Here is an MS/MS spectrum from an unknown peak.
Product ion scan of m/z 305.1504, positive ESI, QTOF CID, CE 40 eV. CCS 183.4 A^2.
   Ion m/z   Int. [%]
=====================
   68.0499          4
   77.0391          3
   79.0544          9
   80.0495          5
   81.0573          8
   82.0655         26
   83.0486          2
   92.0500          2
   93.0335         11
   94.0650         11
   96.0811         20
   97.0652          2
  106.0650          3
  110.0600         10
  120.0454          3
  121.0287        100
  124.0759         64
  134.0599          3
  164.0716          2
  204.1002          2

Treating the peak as [M+H]+ leaves a neutral of 305.1504 - 1.0073 = 304.1431 Da.
29 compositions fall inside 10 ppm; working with C16H20N2O4 (+2.7 ppm; RDBE 8).
Top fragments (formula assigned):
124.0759 C7H10NO+, loss of C9H11NO3
121.0287 C7H5O2+, loss of C9H16N2O2
96.0811 C6H10N+, loss of C10H11NO4
93.0335 C6H5O+, loss of C10H16N2O3
82.0655 C5H8N+, loss of C11H13NO4
Fragment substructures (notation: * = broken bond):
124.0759 *Cc1ncc(C(C)C)o1
121.0287 *Oc1ccc(C(*)=O)cc1
93.0335 *Oc1ccc(*)cc1
The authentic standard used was N-(2-hydroxyethyl)-4-{[5-(propan-2-yl)-1,3-oxazol-2-yl]methoxy}benzamide, C16H20N2O4, SMILES CC(C)c1cnc(COc2ccc(C(=O)NCCO)cc2)o1.
